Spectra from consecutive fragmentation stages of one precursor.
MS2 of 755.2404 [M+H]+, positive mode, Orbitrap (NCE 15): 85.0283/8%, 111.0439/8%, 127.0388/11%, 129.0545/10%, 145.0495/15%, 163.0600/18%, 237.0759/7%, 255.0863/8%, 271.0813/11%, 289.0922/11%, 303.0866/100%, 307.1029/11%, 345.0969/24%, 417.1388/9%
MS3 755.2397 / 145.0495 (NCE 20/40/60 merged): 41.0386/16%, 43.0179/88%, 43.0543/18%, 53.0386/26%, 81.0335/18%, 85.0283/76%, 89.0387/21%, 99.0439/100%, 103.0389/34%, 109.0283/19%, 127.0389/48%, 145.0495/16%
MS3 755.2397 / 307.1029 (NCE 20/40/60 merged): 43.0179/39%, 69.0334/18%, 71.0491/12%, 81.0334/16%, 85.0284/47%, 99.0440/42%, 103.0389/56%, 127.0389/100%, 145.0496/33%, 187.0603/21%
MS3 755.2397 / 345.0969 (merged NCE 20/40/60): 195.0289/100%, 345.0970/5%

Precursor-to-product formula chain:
C34H43O19+, minus C28H34O15 gives C6H9O4+
C34H43O19+, minus C22H24O10 gives C12H19O9+
C34H43O19+, minus C16H26O12 gives C18H17O7+
1. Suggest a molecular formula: C34H42O19
2. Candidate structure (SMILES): c1c(OC2OC(COC(=O)CC(C)(O)CC(=O)O)C(O)C(O)C2OC2OC(C)C(O)C(O)C2O)cc(O)c2c1OC(c1ccc(O)c(OC)c1)CC2=O
